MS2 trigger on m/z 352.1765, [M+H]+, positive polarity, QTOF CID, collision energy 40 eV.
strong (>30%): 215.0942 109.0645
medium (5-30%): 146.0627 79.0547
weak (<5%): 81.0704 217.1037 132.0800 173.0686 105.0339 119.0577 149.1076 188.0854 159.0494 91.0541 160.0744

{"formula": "C19H21N5O2", "smiles": "c1c(C)ccc2c1c(=O)n(C)c1nnc(CNC(C)c3ccc(C)o3)n21"}
